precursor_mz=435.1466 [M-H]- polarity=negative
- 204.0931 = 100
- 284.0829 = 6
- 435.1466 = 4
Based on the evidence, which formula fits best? C23H21FN4O4
In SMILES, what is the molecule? CCc1c(-c2ccc(F)cc2)nn2c1NC(=O)C2CC(=O)Nc1ccccc1C(=O)OC
Instrument: Orbitrap ID-X
Which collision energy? 20% (normalized)
